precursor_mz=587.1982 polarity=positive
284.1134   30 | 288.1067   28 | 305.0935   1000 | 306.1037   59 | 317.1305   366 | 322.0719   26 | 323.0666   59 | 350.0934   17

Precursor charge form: [2M+Na]+. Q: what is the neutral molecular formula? C13H18N2O3S. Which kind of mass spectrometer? Bruker timsTOF Pro 2. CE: stepped 20/40/60 eV. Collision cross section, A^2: 235.2.
